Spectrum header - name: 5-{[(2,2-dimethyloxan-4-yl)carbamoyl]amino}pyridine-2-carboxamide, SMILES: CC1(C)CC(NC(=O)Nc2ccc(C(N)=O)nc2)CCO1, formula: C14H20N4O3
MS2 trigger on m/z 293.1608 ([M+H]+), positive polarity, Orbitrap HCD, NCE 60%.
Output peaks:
Ion m/z;Rel. Int.
55.0540;30
56.0492;29
66.0336;28
93.0444;101
111.0549;1000
136.0503;33
137.0343;73
139.0499;57
